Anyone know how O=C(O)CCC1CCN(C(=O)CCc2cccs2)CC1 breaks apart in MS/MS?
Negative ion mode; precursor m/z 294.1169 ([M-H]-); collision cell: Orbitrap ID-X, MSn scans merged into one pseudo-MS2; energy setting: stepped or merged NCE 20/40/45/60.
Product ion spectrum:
#mz | RelativeIntensity | label
82.030 | 6 | C4H4NO-
82.996 | 9 | C4H3S-
109.012 | 2 | C6H5S-
111.027 | 8 | C6H7S-
156.103 | 56 | C8H14NO2-
294.116 | 100 | C15H20NO3S-
